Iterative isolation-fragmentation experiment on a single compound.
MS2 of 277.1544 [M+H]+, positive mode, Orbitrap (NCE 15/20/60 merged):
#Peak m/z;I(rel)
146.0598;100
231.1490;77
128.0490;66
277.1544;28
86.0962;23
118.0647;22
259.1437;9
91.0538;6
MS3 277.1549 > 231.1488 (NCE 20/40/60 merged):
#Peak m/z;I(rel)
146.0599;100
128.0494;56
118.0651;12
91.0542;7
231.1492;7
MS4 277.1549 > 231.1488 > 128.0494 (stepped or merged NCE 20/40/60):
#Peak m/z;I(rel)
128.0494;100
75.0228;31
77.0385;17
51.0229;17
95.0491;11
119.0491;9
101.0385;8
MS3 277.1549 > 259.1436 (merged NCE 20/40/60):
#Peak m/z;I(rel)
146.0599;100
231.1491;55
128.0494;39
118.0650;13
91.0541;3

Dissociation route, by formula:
C15H21N2O3+ -(CH2O2)-> C14H19N2O+ -(C5H13NO)-> C9H6N+
C15H21N2O3+ -(H2O)-> C15H19N2O2+
Determine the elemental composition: C15H20N2O3
Enter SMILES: CC(C)CC(NC(=O)N1CCc2ccccc21)C(=O)O
Name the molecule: (Indoline-1-carbonyl)-L-leucine
